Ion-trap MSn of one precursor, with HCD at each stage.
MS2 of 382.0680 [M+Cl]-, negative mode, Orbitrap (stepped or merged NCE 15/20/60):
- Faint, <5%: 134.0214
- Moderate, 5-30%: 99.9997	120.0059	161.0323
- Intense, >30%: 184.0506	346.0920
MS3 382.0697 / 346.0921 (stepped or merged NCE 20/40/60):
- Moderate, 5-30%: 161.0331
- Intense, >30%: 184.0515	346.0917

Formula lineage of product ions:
C16H12ClF3N5O-, minus ClH gives C16H11F3N5O-
- Composition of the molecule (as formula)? C16H12F3N5O
- SMILES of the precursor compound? Cc1nc(C(=O)Nc2cccc(-c3ccn[nH]3)c2)cc(C(F)(F)F)n1
